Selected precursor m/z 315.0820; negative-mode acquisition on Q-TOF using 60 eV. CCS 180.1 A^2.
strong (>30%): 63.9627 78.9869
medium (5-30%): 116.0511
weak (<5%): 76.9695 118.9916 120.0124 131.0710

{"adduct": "[M-H]-", "candidate_formulas": "C13H17FN2O4S (-0.1 ppm), C11H19F2O6P (+1.7 ppm), C13H17F5OS (-8.7 ppm), C15H15F3O4 (-9.4 ppm); 65 CHNOPSFCl formulas within 10 ppm", "formula": "C13H17FN2O4S", "fragments": "116.0511 C8H6N-, 78.9869 CH3O2S-, 63.9627 O2S-", "rdbe": "6", "smiles": "CS(=O)(=O)N1CCN(Cc2ccc(C(=O)O)cc2F)CC1"}
